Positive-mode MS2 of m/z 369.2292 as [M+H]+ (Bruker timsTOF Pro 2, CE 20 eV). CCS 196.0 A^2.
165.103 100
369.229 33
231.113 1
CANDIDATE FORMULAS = C21H28N4O2 (+1.9 ppm), C20H33ClN2O2 (-3.1 ppm), C11H32N10S2 (-9.1 ppm); 41 CHNOPSFCl formulas within 10 ppm
FORMULA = C21H28N4O2
FRAGMENTS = 165.103 C9H13N2O+
RDBE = 10
GROUPS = amide; lactam; benzene ring; pyrazole
SMILES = CN(C(=O)c1cn(C)nc1C(C)(C)C)C1CCCN(c2ccccc2)C1=O
